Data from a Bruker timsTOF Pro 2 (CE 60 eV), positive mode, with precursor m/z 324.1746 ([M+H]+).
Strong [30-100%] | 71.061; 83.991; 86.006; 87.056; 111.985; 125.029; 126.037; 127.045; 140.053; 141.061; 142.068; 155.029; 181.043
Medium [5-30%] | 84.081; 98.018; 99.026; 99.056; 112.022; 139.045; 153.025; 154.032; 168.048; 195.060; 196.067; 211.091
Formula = C16H25N3O2S
Smiles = CC(C)CC1C(=O)NCCN1C(=O)c1cnc(C(C)(C)C)s1
Name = 4-(2-tert-butyl-1,3-thiazole-5-carbonyl)-3-(2-methylpropyl)piperazin-2-one
